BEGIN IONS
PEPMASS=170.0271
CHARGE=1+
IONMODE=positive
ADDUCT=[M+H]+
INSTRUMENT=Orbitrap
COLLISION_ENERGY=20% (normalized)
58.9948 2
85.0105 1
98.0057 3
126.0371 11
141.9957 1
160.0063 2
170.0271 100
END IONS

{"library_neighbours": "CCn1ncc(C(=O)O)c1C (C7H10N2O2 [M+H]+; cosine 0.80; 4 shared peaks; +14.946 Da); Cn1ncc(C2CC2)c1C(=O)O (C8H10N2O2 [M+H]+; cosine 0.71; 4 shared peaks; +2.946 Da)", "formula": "C7H7NO2S", "neutral_losses": "CO2 (carbon dioxide) to 126.0371", "groups": "carboxylic acid, thiazole", "smiles": "O=C(O)c1cnc(C2CC2)s1"}
